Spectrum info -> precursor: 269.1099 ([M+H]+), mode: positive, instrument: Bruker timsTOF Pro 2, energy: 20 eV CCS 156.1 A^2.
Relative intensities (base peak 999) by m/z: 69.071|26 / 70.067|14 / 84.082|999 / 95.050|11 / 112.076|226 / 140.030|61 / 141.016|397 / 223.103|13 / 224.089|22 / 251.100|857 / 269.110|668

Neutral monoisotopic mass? 268.1023. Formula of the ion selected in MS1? C13H15F2N2O2+. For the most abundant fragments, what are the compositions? 251.100 C13H13F2N2O+; 141.016 C7H3F2O+; 140.030 C7H4F2N+; 112.076 C6H10NO+; 84.082 C5H10N+. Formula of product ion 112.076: C6H10NO+. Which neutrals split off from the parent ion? H2O (water) to 251.100. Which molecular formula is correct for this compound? C13H14F2N2O2. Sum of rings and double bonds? 7. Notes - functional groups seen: amide; lactam; benzene ring; aryl fluoride. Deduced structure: O=C(NC1CCCCNC1=O)c1cc(F)ccc1F. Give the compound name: 2,5-difluoro-N-(2-oxoazepan-3-yl)benzamide.
